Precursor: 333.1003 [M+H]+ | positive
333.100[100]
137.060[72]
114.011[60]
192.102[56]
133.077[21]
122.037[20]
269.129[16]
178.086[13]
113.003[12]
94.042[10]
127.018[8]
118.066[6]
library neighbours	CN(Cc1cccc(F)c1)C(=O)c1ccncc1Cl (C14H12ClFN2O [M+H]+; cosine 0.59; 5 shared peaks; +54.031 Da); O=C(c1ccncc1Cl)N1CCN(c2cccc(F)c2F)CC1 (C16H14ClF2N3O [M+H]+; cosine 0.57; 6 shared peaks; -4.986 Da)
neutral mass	332.0928
candidate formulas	C17H17ClN2O3 (+0.8 ppm), C9H17N8O2PS (-0.8 ppm), C14H21Cl2F3O (+2.6 ppm), C13H15F3N4OS (+3.5 ppm), C18H12N4O3 (+6.3 ppm); 79 CHNOPSFCl formulas within 10 ppm
formula	C17H17ClN2O3
precursor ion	C17H18ClN2O3+
fragments	269.129 C16H17N2O2+, 192.102 C11H14NO2+, 178.086 C10H12NO2+, 137.060 C8H9O2+, 133.077 C8H9N2+, 118.066 C8H8N+, 114.011 C5H5ClN+
name	3-chloro-N-cyclopropyl-N-[(4-hydroxy-3-methoxyphenyl)methyl]pyridine-4-carboxamide
smiles	COc1cc(CN(C(=O)c2ccncc2Cl)C2CC2)ccc1O
instrument	Bruker timsTOF Pro 2
collision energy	stepped 20/40/60 eV
ccs	174.5
